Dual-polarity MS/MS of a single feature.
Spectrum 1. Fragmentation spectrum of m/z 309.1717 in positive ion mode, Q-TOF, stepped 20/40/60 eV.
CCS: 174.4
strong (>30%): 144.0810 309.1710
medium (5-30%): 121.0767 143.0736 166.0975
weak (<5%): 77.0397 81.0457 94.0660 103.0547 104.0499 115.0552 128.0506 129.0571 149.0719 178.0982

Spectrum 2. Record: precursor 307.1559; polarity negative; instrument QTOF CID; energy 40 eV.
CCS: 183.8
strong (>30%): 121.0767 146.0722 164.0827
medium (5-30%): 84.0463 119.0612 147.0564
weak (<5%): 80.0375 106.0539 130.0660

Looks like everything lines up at 308.1644 from 309.1717 as [M+H]+; 308.1632 from 307.1559 as [M-H]- neutral.
{"formula": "C18H20N4O", "fragments": "from the [M-H]- precursor, 164.0827 C8H10N3O-, 147.0564 C8H7N2O-, 146.0722 C8H8N3-, 121.0767 C7H9N2-, 84.0463 C4H6NO-", "smiles": "Cc1cc2cc(CNC(=O)C3CCn4cncc4C3)ccc2[nH]1", "name": "N-[(2-methyl-1H-indol-5-yl)methyl]-5H,6H,7H,8H-imidazo[1,5-a]pyridine-7-carboxamide"}
